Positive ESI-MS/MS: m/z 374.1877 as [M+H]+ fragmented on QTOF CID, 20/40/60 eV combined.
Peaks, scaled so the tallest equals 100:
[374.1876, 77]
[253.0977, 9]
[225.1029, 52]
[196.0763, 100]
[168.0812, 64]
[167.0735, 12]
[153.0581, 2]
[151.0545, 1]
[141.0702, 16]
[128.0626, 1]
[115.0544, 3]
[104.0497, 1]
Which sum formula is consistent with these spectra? C23H23N3O2. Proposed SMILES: CCc1ccccc1NC(=O)CNC(=O)c1ccc(-c2ccccc2)nc1C.
